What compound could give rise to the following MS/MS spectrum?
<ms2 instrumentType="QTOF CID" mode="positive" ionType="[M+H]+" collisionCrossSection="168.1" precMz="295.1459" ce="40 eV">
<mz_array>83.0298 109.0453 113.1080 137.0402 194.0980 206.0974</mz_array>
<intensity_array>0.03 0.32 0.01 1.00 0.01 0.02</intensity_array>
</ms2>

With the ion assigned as [M+H]+, the free molecule has mass 295.1459 - 1.0073 = 294.1386.
My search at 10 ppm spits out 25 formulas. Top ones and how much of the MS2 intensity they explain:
C15H19FN2O3 +2.2 ppm, 100%
C18H18N2O2 +6.1 ppm, 75%
C13H16F2N6 -6.2 ppm, 28%
C23H18 -7.6 ppm, 72%
Unlike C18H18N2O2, C15H19FN2O3 can explain m/z 109.0453, namely as C7H6F+.
Final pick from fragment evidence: C15H19FN2O3, at +2.2 ppm, RDBE 7.
Fragment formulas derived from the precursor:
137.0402 C8H6FO+, loss of C7H14N2O2
109.0453 C7H6F+, loss of C8H14N2O3; fluorobenzyl
Interpreted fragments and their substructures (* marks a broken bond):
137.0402 *C(=O)c1ccc(F)c(C)c1
109.0453 *c1ccc(F)c(C)c1
The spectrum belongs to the C15H19FN2O3 compound Cc1cc(C(=O)N2CCCN(CC(=O)O)CC2)ccc1F.
